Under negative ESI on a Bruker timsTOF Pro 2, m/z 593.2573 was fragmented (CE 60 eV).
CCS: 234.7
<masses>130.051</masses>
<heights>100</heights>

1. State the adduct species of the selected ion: [2M-H]-
2. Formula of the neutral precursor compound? C13H19N3O5
3. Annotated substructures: carboxylic acid; urea; morpholine
4. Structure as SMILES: CC(C)(C)c1cc(NC(=O)N2CCOC(C(=O)O)C2)no1
